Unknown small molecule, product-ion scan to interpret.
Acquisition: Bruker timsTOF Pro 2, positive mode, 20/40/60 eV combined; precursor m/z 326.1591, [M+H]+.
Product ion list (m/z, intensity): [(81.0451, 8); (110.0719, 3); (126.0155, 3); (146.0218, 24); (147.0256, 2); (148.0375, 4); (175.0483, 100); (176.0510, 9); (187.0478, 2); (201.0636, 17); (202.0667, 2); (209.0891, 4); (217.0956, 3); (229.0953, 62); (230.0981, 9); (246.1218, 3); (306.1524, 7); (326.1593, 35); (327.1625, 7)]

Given [M+H]+, one obtains M = 326.1591 - 1.0073 = 325.1518 Da.
Within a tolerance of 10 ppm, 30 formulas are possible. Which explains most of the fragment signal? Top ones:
C10H24FN7S2 -0.1 ppm, 87%
C10H24N5O5P +1.0 ppm, 86%
C15H18F3N5 +1.2 ppm, 89%
C16H23NO6 -2.2 ppm, 80%
C12H27N3O3S2 +7.5 ppm, 88%
Result: C15H18F3N5 (+1.2 ppm, RDBE 8). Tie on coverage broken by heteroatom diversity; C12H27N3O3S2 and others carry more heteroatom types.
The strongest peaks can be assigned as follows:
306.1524 C15H18F2N5+, loss of hydrogen fluoride (FH)
229.0953 C11H12F3N2+, loss of C4H7N3
209.0891 C11H11F2N2+, loss of C4H8FN3
201.0636 C9H8F3N2+, loss of C6H11N3
175.0483 C7H6F3N2+, loss of C8H13N3
146.0218 C6H3F3N+, loss of C9H16N4
81.0451 C4H5N2+, loss of C11H14F3N3
Suggested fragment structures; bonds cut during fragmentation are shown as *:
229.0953 *C1CCN(c2ccc(C(F)(F)F)cn2)CC1
146.0218 *c1ccc(C(F)(F)F)cn1
81.0451 *Cc1cc[nH]n1
It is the C15H18F3N5 compound drawn as FC(F)(F)c1ccc(N2CCC(NCc3cc[nH]n3)CC2)nc1.
